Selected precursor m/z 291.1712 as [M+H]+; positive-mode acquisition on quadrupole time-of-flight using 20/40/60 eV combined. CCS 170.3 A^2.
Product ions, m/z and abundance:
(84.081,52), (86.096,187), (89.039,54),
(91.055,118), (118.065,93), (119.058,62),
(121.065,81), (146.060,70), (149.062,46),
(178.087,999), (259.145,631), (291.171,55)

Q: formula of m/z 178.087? C10H12NO2+. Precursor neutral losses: CH4O (methanol) to 259.145. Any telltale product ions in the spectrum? 84.081 = tetrahydropyridinium (piperidine type). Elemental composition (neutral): C16H22N2O3. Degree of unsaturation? 7. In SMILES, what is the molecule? COC(=O)c1ccc(C)c(NCC(=O)N2CCCCC2)c1.
